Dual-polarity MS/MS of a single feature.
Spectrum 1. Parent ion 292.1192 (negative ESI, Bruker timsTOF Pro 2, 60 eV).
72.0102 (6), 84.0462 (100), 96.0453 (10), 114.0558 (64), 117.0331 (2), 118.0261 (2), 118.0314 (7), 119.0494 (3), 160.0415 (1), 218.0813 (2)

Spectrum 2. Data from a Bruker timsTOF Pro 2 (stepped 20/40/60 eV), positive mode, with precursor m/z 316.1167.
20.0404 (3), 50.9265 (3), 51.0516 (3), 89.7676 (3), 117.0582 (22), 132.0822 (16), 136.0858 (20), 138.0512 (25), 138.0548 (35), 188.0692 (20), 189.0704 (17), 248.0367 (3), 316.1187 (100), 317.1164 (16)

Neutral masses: 293.1265 from 292.1192 as [M-H]-; 293.1275 from 316.1167 as [M+Na]+.
1. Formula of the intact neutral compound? C15H19NO5
2. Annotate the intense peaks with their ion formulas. from the [M-H]- precursor, 118.0314 C7H4NO-; 114.0558 C5H8NO2-; 96.0453 C5H6NO-; 84.0462 C4H6NO-; 72.0102 C2H2NO2-
3. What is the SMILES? COc1ccc(C(CC(=O)O)NC(=O)C2CCCO2)cc1
